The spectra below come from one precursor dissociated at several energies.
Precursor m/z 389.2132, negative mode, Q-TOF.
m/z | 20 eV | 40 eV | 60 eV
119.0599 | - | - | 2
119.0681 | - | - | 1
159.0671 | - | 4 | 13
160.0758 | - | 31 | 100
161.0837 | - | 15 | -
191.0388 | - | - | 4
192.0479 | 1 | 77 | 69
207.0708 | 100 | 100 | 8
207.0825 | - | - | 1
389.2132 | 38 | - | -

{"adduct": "[M-H]-", "formula": "C19H30N6OS", "smiles": "CSc1nc2nc(C)c(CC(=O)NCCCN3CCCCC3C)c(C)n2n1"}
